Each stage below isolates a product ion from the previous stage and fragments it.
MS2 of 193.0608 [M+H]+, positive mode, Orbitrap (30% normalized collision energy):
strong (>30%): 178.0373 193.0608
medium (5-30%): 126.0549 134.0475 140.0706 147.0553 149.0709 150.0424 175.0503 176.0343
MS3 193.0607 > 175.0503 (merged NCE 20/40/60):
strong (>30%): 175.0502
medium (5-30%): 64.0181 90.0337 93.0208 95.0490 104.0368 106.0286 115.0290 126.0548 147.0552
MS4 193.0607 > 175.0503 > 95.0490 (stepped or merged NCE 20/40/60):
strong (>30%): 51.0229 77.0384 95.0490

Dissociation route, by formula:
C9H9N2O3+ -(H2O)-> C9H7N2O2+
formula: C9H8N2O3
smiles: COc1cccc2c(C(=O)O)cnn12
name: 7-Methoxypyrazolo[1,5-a]pyridine-3-carboxylic acid
